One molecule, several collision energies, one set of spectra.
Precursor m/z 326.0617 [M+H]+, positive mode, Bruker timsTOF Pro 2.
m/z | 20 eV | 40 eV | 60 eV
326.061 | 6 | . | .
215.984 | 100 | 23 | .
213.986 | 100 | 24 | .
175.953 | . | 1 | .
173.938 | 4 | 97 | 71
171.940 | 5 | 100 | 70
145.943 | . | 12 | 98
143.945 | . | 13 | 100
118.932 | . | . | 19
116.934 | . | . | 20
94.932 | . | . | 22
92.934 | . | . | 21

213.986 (C8H9BrNO+) is most intense at low collision energy but is overtaken by 143.945 (C4H3BrN+) at high collision energy.
- Empirical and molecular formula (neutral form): C12H16BrN5O
- Can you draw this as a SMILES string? CCc1n[nH]c(NC(=O)c2cc(Br)cn2C(C)C)n1
- Record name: 4-bromo-N-(3-ethyl-1H-1,2,4-triazol-5-yl)-1-(propan-2-yl)-1H-pyrrole-2-carboxamide
